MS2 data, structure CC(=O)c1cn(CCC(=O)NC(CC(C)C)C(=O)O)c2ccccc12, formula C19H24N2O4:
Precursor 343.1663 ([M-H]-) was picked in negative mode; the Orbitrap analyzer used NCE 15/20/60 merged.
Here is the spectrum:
# over 30%
184.0964, 158.0598, 116.0496
# 5 to 30%
343.1641
# up to 5%
140.1070
